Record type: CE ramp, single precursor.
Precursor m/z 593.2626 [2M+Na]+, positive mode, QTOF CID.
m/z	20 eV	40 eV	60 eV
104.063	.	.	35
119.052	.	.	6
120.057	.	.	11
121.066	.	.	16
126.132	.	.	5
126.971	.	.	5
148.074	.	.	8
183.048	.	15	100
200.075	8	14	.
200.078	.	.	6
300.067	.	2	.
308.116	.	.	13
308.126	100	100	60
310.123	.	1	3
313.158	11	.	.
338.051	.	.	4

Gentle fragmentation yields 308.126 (C17H19NNaO3+) as the main ion, while stronger fragmentation makes 183.048 (C12H7O2+) the main ion.
Q: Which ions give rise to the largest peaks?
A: 308.126 C17H19NNaO3+, 183.048 C12H7O2+
Q: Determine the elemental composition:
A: C17H19NO3
Q: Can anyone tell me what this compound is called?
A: 1-(3-hydroxypiperidin-1-yl)-2-(naphthalen-1-yloxy)ethan-1-one
Q: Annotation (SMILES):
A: O=C(COc1cccc2ccccc12)N1CCCC(O)C1
